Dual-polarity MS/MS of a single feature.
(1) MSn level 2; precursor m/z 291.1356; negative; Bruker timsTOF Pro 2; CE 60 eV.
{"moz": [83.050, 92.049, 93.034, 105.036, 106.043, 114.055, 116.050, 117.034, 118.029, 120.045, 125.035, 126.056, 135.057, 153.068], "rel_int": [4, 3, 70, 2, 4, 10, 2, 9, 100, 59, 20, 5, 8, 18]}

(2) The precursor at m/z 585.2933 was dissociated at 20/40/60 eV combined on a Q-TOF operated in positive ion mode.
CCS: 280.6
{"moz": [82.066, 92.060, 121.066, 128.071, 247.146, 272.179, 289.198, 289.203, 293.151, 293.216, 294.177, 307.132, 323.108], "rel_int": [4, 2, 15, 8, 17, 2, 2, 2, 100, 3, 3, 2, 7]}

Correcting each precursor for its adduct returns 292.1429 from 291.1356 as [M-H]-; 292.1430 from 585.2933 as [2M+H]+.
{"formula": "C15H20N2O4", "fragments": "from the [M-H]- precursor, 153.068 C7H9N2O2-; 125.035 C5H5N2O2-; 120.045 C7H6NO-; 118.029 C7H4NO-; 93.034 C6H5O-", "smiles": "COc1ccccc1CNC(=O)CN1CCCC1C(=O)O"}
